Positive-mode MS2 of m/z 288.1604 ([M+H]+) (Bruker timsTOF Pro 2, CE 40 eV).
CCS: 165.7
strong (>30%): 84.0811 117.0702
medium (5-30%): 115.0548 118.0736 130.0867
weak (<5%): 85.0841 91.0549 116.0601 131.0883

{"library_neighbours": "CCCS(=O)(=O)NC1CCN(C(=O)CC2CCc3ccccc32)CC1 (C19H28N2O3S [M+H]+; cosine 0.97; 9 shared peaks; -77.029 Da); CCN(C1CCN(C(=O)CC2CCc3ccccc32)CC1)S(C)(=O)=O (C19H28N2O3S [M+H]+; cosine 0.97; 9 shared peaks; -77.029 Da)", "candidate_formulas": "C14H22FNO4 (-0.6 ppm), C8H23FN5O3P (+3.0 ppm), C17H21NO3 (+3.4 ppm), C11H22N5O2P (+7.0 ppm); 17 CHNOPSFCl formulas within 10 ppm", "formula": "C17H21NO3", "fragments": "130.0867 C6H12NO2+, 117.0702 C9H9+, 115.0548 C9H7+, 91.0549 C7H7+, 84.0811 C5H10N+", "diagnostic_ions": "91.0549 = benzyl/tropylium, 84.0811 = tetrahydropyridinium (piperidine type)", "groups": "carboxylic acid, amide, benzene ring, piperidine", "smiles": "O=C(O)C1CCCCN1C(=O)CC1CCc2ccccc21"}
